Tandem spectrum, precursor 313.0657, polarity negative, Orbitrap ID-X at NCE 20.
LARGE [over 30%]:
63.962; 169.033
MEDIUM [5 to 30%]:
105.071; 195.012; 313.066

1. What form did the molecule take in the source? [M-H]-
2. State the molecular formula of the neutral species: C16H14N2O3S
3. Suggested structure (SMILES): N#Cc1ccc(NC(=O)CS(=O)(=O)Cc2ccccc2)cc1
